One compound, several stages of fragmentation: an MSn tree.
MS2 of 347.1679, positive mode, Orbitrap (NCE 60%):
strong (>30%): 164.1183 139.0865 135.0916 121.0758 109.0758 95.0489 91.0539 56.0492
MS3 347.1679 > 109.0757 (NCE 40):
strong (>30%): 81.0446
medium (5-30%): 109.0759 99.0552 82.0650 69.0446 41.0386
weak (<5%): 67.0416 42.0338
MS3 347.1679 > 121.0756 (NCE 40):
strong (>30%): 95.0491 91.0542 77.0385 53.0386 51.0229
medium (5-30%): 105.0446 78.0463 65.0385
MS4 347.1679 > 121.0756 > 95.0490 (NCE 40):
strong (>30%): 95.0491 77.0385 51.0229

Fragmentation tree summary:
C18H21F2N4O+ -(C12H12F2N2O)-> C6H9N2+
C18H21F2N4O+ -(C11H12F2N2O)-> C7H9N2+
{"adduct": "[M+H]+", "formula": "C18H20F2N4O", "smiles": "O=C(NC(c1ccccc1)C(F)F)N1CCn2nc(C3CC3)cc2C1"}
